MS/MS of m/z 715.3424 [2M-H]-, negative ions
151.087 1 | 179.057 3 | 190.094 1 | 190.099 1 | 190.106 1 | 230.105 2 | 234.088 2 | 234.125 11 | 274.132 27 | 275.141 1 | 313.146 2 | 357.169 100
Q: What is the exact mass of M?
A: 358.1753
Q: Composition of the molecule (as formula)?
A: C17H22N6O3
Q: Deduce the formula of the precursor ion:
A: C34H43N12O6-
Q: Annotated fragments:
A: 357.169 C17H21N6O3-; 274.132 C13H16N5O2-; 234.125 C12H16N3O2-; 179.057 C7H7N4O2-
Q: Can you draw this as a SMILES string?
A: CC1Cc2c(C(=O)N3CCN(c4cnn(C)c4)C(=O)C3)n[nH]c2C(C)O1
Q: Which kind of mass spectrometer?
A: Bruker timsTOF Pro 2
Q: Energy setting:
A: stepped 20/40/60 eV
Q: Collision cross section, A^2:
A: 262.7
